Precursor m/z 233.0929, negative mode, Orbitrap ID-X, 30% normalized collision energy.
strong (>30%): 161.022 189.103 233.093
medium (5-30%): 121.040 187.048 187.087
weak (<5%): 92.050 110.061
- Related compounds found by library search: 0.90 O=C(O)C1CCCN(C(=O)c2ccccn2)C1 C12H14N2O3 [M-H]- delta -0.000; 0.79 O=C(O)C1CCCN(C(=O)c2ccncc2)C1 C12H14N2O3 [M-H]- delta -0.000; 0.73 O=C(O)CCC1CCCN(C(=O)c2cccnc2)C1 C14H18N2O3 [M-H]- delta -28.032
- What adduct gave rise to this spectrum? [M-H]-
- Determine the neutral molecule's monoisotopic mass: 234.1004
- Composition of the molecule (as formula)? C12H14N2O3
- Peak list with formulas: 189.103 C11H13N2O-, 187.087 C11H11N2O-, 121.040 C6H5N2O-, 110.061 C6H8NO-, 92.050 C6H6N-
- SMILES: O=C(O)C1CCN(C(=O)c2cccnc2)CC1
